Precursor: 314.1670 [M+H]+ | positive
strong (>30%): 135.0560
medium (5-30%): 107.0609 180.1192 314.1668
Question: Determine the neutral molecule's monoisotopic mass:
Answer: 313.1590
Question: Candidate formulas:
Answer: C15H21F2N3O2 (-1.5 ppm), C18H20FN3O (+2.2 ppm), C11H28N3O3PS (+2.6 ppm), C10H27N5O2S2 (-2.9 ppm), C14H29Cl2NO2 (+7.0 ppm); 27 CHNOPSFCl formulas within 10 ppm
Question: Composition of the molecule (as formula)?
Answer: C18H20FN3O
Question: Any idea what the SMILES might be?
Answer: c1(CC2CCN(C(=O)CCc3ccncn3)C2)ccc(F)cc1
Question: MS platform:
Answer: Bruker timsTOF Pro 2
Question: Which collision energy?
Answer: 20 eV
Question: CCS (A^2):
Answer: 174.8
